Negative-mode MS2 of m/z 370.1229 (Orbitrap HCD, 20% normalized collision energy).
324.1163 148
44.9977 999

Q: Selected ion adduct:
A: [M+HCOO]-
Q: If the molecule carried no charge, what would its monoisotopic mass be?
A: 325.1249
Q: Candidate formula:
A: C18H19N3OS
Q: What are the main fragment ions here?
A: 324.1163 C18H18N3OS-
Q: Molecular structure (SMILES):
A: O=C(Cc1cccs1)NCCCn1ccnc1-c1ccccc1
